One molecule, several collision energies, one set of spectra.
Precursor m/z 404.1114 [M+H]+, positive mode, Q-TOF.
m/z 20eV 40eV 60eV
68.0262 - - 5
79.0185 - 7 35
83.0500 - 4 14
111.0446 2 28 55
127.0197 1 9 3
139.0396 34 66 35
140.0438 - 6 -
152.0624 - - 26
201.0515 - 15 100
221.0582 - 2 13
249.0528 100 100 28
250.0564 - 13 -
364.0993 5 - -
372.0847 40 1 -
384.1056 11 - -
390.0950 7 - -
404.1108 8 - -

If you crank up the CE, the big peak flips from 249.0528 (C14H8F3O+) to 201.0515 (C13H7F2+).
Assign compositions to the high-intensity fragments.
384.1056 C21H16F2NO4+; 372.0847 C20H13F3NO3+; 249.0528 C14H8F3O+; 221.0582 C13H8F3+; 201.0515 C13H7F2+; 152.0624 C12H8+; 83.0500 C5H7O+
Formula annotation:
C21H16F3NO4
Which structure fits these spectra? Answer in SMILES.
COC(=O)c1ccc(CNC(=O)c2ccccc2-c2ccc(C(F)(F)F)cc2)o1
Compound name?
methyl 5-({[4'-(trifluoromethyl)-[1,1'-biphenyl]-2-yl]formamido}methyl)furan-2-carboxylate
